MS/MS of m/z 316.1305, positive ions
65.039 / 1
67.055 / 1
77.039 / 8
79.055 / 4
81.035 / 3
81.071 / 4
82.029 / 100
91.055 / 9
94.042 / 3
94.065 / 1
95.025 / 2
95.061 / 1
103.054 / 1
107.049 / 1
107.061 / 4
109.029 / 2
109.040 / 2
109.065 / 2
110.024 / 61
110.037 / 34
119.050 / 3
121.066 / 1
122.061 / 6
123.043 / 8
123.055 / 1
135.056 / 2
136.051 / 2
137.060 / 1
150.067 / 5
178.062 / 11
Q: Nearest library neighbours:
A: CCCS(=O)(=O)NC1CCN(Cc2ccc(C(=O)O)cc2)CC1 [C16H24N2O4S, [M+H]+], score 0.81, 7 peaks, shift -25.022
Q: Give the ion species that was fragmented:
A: [M+H]+
Q: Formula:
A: C16H17N3O4
Q: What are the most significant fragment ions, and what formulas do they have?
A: 178.062 C8H8N3O2+; 110.037 C4H4N3O+; 91.055 C7H7+; 82.029 C4H4NO+; 77.039 C6H5+
Q: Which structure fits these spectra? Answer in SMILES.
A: CCOc1ccc(OC(C)c2nnc(-c3ocnc3C)o2)cc1
Q: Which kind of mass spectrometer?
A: Bruker timsTOF Pro 2
Q: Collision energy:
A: 60 eV
